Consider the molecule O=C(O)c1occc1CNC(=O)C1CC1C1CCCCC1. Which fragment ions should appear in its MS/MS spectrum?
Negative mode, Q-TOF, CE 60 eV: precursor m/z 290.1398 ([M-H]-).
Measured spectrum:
**over 30%** 96.045, 166.124
**5 to 30%** 67.018, 81.020, 94.027, 107.036, 122.025, 132.047, 148.039
CCS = 187.3
